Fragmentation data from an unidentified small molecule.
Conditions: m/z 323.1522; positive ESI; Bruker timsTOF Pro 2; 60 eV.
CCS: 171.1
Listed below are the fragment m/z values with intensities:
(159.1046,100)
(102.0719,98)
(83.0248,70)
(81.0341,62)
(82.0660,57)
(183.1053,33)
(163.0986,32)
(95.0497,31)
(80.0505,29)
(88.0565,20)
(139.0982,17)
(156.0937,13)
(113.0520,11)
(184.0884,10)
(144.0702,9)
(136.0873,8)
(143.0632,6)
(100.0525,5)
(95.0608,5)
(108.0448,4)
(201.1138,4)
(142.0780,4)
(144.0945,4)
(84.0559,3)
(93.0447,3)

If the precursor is [M+H]+, then M = 323.1522 - 1.0073 = 322.1449 Da.
Of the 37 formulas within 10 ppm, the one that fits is C15H19FN4O3 (+2.5 ppm, RDBE 8).
Can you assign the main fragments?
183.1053 C8H12FN4+, loss of C7H8O3
159.1046 C6H12FN4+, loss of C9H8O3
156.0937 C7H11FN3+, loss of C8H9NO3
139.0982 C6H11N4+, loss of C9H9FO3
113.0520 C5H6FN2+, loss of C10H14N2O3
102.0719 C5H9FN+, loss of C10H11N3O3
95.0497 C6H7O+, loss of C9H13FN4O2
88.0565 C4H7FN+, loss of C11H13N3O3
82.0660 C5H8N+, loss of C10H12FN3O3
Bond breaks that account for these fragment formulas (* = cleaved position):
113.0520 *NCC1CC(F)CN1*
102.0719 *CC1CC(F)CN1*
95.0497 *CCc1ccoc1
88.0565 *C1CC(F)CN1*
Final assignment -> N-{[(2S,4S)-4-fluoro-1-(5-methyl-1,3,4-oxadiazol-2-yl)pyrrolidin-2-yl]methyl}-3-(furan-3-yl)propanamide, C15H19FN4O3, N(CC1CC(F)CN1c1nnc(C)o1)C(=O)CCc1ccoc1
Isomers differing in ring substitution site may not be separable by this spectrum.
